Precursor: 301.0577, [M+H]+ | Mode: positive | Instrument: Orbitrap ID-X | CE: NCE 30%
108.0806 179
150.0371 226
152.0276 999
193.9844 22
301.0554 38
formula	C14H12N4S2
fragments	152.0276 C6H6N3S+; 150.0371 C8H8NS+; 108.0806 C7H10N+
smiles	Cc1ccc(NC(=S)Nc2ccc3nsnc3c2)cc1
